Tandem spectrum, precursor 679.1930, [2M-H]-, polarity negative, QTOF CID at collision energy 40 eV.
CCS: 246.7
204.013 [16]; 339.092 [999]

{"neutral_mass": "340.1005", "formula": "C14H17FN4O3S"}
